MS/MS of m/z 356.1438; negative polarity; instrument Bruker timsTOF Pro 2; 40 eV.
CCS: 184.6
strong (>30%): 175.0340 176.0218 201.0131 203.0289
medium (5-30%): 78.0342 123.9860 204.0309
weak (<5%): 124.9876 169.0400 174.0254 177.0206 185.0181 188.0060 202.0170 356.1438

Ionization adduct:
[M-H]-
What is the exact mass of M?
357.1511
What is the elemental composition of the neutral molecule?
C19H23N3O2S
Unsaturation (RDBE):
10
Name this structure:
N-{2-[(4-ethylcyclohexyl)carbamoyl]thiophen-3-yl}pyridine-4-carboxamide
Canonical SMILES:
CCC1CCC(NC(=O)c2sccc2NC(=O)c2ccncc2)CC1
